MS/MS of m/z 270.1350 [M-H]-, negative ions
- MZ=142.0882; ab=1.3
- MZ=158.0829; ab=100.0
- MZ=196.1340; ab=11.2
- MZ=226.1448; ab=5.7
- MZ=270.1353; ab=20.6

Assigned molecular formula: C13H21NO5
Product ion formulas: 226.1448 C12H20NO3-; 196.1340 C11H18NO2-; 158.0829 C7H12NO3-
Suggested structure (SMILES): O=C(O)CN(C(=O)CC1CCCO1)C1CCOCC1
Which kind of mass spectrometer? Bruker timsTOF Pro 2
Collision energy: 20 eV
Collision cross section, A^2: 188.6
